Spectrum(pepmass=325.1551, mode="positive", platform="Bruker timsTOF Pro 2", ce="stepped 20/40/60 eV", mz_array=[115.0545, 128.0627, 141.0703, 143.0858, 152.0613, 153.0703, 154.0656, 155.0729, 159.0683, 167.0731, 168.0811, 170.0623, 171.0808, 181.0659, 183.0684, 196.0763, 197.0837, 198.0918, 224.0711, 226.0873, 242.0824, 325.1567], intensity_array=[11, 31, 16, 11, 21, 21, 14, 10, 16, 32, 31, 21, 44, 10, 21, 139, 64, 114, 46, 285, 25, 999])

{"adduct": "[M+H]+", "formula": "C19H20N2O3", "fragments": "226.0873 C14H12NO2+, 224.0711 C14H10NO2+, 198.0918 C13H12NO+, 197.0837 C13H11NO+, 196.0763 C13H10NO+, 168.0811 C12H10N+, 167.0731 C12H9N+", "name": "[(2R)-1-[5-(2,3-dihydro-1-benzofuran-5-yl)pyridine-3-carbonyl]pyrrolidin-2-yl]methanol", "smiles": "c1(-c2ccc3c(c2)CCO3)cncc(C(=O)N2CCCC2CO)c1"}
